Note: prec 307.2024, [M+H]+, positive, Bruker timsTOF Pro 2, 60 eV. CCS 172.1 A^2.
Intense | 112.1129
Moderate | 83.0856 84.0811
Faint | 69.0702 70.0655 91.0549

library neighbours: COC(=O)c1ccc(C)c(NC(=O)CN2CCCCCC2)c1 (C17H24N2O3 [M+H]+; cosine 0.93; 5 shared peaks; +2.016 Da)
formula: C17H26N2O3
fragments: 112.1129 C7H14N+; 91.0549 C7H7+; 84.0811 C5H10N+; 83.0856 C6H11+
groups: amide; methoxy; tertiary amine; benzene ring; piperidine
smiles: C1(C)CCCCN1CC(=O)NCCOc1ccccc1OC
